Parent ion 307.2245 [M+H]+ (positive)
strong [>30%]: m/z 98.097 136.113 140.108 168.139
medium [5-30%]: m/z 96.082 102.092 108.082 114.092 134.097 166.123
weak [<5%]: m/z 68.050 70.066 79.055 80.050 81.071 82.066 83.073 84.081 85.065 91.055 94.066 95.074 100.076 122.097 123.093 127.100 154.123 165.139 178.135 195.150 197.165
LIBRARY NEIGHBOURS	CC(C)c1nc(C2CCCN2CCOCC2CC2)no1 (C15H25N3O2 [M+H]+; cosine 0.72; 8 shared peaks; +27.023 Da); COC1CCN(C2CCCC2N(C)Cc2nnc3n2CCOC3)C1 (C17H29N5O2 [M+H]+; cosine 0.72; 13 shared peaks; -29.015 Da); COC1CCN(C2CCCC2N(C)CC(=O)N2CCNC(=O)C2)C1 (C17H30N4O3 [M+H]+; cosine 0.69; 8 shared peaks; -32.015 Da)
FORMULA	C15H26N6O
SMILES	COC1CCN(C2CCCC2NCc2nnnn2C2CC2)C1
INSTRUMENT	Bruker timsTOF Pro 2
COLLISION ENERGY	40 eV
CCS	171.2
